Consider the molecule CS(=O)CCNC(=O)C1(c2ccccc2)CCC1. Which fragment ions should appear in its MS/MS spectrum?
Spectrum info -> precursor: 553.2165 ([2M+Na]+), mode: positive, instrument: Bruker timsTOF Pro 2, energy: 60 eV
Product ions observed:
Product m/z	134.0570	142.0638	196.0731	210.0905	224.1057	260.0714
RA	6	12	17	46	100	15
ion	C6H9NNaO+	C8H9NNa+	C11H11NNaO+	-	C13H15NNaO+	C12H15NNaO2S+
Collision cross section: 234.1
